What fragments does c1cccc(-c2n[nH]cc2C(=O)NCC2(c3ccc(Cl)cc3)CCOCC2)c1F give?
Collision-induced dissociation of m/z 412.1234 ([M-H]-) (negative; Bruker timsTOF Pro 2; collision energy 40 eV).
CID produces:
w (<5%)	141.0453 [C9H5N2-]	159.0811 [C11H11O-]	160.0322	169.0408 [C10H5N2O-]	195.0577	216.0570
m (5-30%)	168.0331	392.1187 [C22H19ClN3O2-]
s (>30%)	161.0520 [C9H6FN2-]	196.0523	197.0597 [C13H9O2-]	412.1257 [C22H20ClFN3O2-]
Collision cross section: 195.7
